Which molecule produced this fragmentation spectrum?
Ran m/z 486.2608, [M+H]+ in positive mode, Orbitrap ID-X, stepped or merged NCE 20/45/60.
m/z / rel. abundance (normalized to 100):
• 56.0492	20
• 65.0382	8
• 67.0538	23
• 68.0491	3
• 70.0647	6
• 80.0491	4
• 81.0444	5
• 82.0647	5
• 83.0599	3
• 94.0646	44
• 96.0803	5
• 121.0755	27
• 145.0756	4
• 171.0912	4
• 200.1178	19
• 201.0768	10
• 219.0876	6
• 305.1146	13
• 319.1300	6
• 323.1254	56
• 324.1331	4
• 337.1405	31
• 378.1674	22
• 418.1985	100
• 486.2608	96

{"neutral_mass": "485.2539", "precursor_ion": "C27H32N7O2+", "formula": "C27H31N7O2", "groups": "ketone, tertiary amine, aniline nitrogen, pyridine, piperazine, pyrimidine, alkyne", "smiles": "C#CCN1CCN(c2ccc(Nc3ncc4c(C)c(C(C)=O)c(=O)n(C5CCCC5)c4n3)nc2)CC1", "name": "Palbociclib-propargyl"}
